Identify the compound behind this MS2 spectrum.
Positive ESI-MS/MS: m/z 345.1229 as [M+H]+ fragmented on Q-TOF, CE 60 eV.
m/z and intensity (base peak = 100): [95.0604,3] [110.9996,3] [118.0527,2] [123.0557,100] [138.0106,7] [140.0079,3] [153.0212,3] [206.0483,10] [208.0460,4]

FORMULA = C16H17ClN6O
SMILES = Cc1cn(C)nc1C(=O)NCCc1nc(-c2ccc(Cl)cc2)n[nH]1
